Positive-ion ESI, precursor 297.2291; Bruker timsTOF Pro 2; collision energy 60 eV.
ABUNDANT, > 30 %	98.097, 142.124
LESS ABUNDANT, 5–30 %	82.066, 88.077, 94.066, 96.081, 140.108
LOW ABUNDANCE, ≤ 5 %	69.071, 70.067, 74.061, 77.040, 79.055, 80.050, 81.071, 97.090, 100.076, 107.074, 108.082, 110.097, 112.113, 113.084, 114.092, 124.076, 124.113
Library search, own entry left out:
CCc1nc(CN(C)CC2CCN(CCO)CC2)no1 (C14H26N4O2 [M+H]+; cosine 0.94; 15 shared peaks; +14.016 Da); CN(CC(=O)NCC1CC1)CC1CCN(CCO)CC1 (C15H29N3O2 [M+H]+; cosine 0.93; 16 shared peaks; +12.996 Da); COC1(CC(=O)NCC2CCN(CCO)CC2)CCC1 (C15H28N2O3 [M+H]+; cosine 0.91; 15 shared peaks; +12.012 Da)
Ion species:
[M+H]+
So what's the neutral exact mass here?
296.2212
Assigned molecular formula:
C15H28N4O2
Best-matching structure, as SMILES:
CC(C)c1nc(CN(C)CC2CCN(CCO)CC2)no1
